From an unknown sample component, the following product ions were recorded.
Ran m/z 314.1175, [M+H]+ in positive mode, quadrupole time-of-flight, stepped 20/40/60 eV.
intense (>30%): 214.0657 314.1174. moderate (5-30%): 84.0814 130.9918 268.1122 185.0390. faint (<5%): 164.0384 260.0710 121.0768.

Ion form [M+H]+; neutral M computed as 314.1175 - 1.0073 = 313.1102.
Within 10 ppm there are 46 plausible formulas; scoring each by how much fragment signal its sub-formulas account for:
C12H17FN5O2P -0.5 ppm, 100%
C13H19N3O4S +1.9 ppm, 100%
C11H24NO5PS -3.4 ppm, 100%
C12H24ClNO4S -3.9 ppm, 100%
Tied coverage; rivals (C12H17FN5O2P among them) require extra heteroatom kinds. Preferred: C13H19N3O4S, +1.9 ppm, RDBE 6.
Consistent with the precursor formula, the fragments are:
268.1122 C12H18N3O2S+, loss of formic acid (or H2O + CO) (CH2O2)
214.0657 C8H12N3O2S+, loss of C5H8O2
185.0390 C7H9N2O2S+, loss of C6H11NO2
130.9918 C3H3N2O2S+, loss of C10H17NO2
84.0814 C5H10N+, loss of C8H10N2O4S
Likely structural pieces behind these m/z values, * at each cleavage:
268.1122 *C1(C)CCCN1S(=O)(=O)c1cnn(C2CCC2)c1
185.0390 *S(=O)(=O)c1cnn(C2CCC2)c1
130.9918 *n1cc(S(*)(=O)=O)cn1
84.0814 *N1CCCC1(*)C
We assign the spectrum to (2S)-1-[(1-cyclobutyl-1H-pyrazol-4-yl)sulfonyl]-2-methylpyrrolidine-2-carboxylic acid, formula C13H19N3O4S, SMILES CC1(C(=O)O)CCCN1S(=O)(=O)c1cnn(C2CCC2)c1.
